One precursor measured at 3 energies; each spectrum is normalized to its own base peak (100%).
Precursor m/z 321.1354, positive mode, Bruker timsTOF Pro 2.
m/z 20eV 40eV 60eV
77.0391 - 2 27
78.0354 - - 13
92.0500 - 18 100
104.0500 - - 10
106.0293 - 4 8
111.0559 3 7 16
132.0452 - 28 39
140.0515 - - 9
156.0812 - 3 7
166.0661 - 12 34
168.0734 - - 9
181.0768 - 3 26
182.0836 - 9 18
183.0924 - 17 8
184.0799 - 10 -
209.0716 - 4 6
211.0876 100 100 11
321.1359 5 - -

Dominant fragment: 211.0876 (C13H11N2O+) at low energy, 92.0500 (C6H6N+) at high energy.
1. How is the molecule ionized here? [M+H]+
2. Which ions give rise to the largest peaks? 211.0876 C13H11N2O+; 183.0924 C12H11N2+; 182.0836 C12H10N2+; 181.0768 C12H9N2+; 166.0661 C12H8N+; 132.0452 C8H6NO+; 111.0559 C5H7N2O+; 92.0500 C6H6N+
3. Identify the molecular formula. C18H16N4O2
4. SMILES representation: O=C(Nc1ncccc1O)c1ccccc1NCc1cccnc1
